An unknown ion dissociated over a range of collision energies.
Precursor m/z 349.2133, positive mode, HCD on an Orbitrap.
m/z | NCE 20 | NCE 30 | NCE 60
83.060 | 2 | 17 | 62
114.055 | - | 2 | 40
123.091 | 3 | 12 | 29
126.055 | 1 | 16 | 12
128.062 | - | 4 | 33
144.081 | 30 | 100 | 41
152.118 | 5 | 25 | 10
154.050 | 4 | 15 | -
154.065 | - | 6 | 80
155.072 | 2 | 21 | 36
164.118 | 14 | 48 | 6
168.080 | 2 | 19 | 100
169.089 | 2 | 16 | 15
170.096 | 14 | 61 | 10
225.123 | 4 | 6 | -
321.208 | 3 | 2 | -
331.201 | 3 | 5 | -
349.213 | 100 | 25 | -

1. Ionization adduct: [M+H]+
2. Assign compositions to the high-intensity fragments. 164.118 C9H14N3+, 152.118 C8H14N3+, 123.091 C7H11N2+, 83.060 C4H7N2+
3. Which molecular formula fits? C20H24N6
4. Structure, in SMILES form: Cn1ccnc1C1CCN(Cc2nnn(-c3ccccc3)c2C2CC2)C1
